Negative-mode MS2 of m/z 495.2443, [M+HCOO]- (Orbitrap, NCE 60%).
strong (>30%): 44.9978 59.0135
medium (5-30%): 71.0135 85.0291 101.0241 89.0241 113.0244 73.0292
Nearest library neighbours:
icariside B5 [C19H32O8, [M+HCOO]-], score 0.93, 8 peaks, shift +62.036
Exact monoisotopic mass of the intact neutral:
450.2465
From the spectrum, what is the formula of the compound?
C21H38O10
Identify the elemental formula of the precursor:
C22H39O12-
Annotate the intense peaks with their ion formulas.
101.0241 C4H5O3-, 85.0291 C4H5O2-, 71.0135 C3H3O2-, 59.0135 C2H3O2-, 44.9978 CHO2-
Are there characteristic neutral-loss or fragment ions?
113.0244 = hexuronic-acid or hexose ring fragment, 59.0135 = acetate or sugar cross-ring ion
What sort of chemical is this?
Lipids and lipid-like molecules > Prenol lipids > Terpene glycosides
NPClassifier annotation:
Terpenoids / Sesquiterpenoids
What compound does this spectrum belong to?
Atractyloside B
Structure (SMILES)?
CC(C)(OC1OC(CO)C(O)C(O)C1O)C1CCC(O)(CO)C2CC(O)C(C)(O)C2C1
Where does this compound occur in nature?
Atractylodes lancea, Atractylodes japonica, Atractylodes macrocephala
